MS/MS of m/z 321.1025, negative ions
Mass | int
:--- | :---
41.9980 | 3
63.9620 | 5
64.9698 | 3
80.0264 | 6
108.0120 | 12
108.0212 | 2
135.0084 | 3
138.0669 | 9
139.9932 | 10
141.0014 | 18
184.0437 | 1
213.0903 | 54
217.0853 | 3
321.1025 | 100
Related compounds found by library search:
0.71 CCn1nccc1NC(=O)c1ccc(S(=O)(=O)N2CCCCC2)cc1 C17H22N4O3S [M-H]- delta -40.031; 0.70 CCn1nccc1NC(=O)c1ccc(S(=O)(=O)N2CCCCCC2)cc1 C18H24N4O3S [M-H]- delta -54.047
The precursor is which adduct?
[M-H]-
Candidate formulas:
C14H18N4O3S (-0.6 ppm), C9H21F2N2O6P (-2.3 ppm), C16H19ClF4 (-4.2 ppm), C15H19N2O4P (+4.8 ppm); 30 CHNOPSFCl formulas within 5 ppm
State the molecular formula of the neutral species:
C14H18N4O3S
What's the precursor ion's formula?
C14H17N4O3S-
Can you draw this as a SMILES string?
Cc1cc(NC(=O)c2ccc(S(=O)(=O)N(C)C)cc2)n(C)n1
Instrument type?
Orbitrap ID-X
CE:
NCE 20/45/60 merged
